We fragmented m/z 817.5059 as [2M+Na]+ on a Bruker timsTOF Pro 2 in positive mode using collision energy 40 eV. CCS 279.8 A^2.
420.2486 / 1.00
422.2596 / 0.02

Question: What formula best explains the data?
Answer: C21H31N7O
